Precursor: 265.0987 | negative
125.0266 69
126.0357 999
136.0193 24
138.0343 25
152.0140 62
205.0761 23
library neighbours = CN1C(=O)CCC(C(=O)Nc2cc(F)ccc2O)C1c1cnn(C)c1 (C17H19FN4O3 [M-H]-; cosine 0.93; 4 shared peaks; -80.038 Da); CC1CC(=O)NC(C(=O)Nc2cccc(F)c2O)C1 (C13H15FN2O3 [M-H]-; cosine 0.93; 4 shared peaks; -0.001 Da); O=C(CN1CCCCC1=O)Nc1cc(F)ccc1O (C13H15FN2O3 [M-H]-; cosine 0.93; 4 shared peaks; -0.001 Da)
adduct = [M-H]-
formula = C13H15FN2O3
rdbe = 7
smiles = CC(=O)N1CCC(C(=O)Nc2cccc(F)c2O)C1
instrument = Bruker timsTOF Pro 2
collision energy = 40 eV
ccs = 161.3
